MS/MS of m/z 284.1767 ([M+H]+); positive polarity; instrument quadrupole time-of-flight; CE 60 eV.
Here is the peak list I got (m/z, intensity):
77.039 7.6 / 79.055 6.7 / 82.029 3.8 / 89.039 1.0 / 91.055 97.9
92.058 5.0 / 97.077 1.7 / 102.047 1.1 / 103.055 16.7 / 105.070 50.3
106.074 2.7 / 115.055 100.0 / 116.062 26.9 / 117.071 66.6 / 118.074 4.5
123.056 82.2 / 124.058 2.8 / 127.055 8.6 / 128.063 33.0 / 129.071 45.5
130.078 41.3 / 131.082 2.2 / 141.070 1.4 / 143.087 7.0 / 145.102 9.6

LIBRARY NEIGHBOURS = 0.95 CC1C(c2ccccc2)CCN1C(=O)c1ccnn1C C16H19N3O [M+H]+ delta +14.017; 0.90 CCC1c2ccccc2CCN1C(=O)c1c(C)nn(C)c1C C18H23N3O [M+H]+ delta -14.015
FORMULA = C17H21N3O
FRAGMENTS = 130.078 C10H10+; 129.071 C10H9+; 128.063 C10H8+; 123.056 C6H7N2O+; 117.071 C9H9+; 115.055 C9H7+; 105.070 C8H9+; 91.055 C7H7+
SMILES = Cc1nn(C)cc1C(=O)NCC1CCCc2ccccc21
NAME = 1,3-dimethyl-N-[(1,2,3,4-tetrahydronaphthalen-1-yl)methyl]-1H-pyrazole-4-carboxamide
